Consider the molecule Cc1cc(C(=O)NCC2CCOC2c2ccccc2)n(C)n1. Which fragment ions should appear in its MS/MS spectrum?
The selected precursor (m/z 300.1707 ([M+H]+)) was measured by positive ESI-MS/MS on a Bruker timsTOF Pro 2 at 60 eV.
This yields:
77.039, 0.050 (C6H5+); 79.055, 0.037 (C6H7+); 81.045, 0.074 (C4H5N2+); 91.055, 0.182 (C7H7+); 95.061, 0.072 (C5H7N2+); 97.077, 0.194 (C5H9N2+); 109.040, 0.030 (C5H5N2O+); 109.077, 0.073; 115.055, 0.056 (C9H7+); 123.056, 1.000 (C6H7N2O+); 128.063, 0.141 (C10H8+); 152.082, 0.050 (C7H10N3O+)
